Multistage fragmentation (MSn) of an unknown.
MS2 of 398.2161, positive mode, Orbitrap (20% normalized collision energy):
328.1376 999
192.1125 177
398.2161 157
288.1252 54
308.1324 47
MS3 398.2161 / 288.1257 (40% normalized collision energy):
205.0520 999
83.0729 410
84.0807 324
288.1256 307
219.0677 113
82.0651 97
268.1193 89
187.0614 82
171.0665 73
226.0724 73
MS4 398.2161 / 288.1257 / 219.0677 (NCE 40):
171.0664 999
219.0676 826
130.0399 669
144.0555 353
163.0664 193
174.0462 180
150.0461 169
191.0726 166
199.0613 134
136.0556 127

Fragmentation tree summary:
C19H27F3N5O+, minus C5H12F2 gives C14H15FN5O+
- What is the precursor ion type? [M+H]+
- What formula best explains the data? C19H26F3N5O
- SMILES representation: CCC(CC)n1nc(C)cc1C(=O)N1CCCC(n2ccc(C(F)(F)F)n2)C1
